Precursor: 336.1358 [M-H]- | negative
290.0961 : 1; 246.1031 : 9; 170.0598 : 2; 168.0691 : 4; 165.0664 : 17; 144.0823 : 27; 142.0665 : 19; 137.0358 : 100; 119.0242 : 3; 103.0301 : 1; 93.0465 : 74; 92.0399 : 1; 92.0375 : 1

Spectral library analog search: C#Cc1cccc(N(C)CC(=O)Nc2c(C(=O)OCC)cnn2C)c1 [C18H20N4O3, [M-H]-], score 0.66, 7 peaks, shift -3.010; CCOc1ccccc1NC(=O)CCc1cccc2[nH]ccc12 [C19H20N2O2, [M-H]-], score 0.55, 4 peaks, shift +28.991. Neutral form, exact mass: 337.1426. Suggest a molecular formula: C19H19N3O3. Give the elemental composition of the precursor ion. C19H18N3O3-. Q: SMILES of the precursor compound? CCOC(=O)c1ncccc1NC(=O)Cc1c[nH]c2c(C)cccc12. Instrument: Bruker timsTOF Pro 2. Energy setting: 40 eV. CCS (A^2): 175.8.
